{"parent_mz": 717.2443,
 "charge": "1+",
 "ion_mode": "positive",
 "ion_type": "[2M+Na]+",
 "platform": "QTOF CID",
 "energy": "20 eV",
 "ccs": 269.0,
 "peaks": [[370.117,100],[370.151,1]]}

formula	C20H17N3O3
fragments	370.117 C20H17N3NaO3+
